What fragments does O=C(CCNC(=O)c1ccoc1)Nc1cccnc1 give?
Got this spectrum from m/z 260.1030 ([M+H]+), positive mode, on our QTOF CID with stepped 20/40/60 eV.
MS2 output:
95.013 = 999; 95.061 = 590; 166.050 = 382; 149.071 = 260; 124.040 = 236; 260.103 = 98; 78.034 = 54; 96.044 = 37
